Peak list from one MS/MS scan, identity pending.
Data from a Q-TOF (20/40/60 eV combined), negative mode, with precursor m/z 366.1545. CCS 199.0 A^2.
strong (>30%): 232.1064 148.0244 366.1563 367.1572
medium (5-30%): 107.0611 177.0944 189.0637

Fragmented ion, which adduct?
[M-H]-
Which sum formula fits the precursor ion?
C17H19F3N5O-
Give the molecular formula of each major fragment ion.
232.1064 C10H13F3N3-; 189.0637 C8H8F3N2-; 107.0611 C6H7N2-
Proposed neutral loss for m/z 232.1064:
C7H6N2O
Molecular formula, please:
C17H20F3N5O
Ring/double-bond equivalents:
9
Canonical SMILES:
Cc1cc(NC(=O)N(C)CC2CCc3nc(C(F)(F)F)cn3C2)ccn1
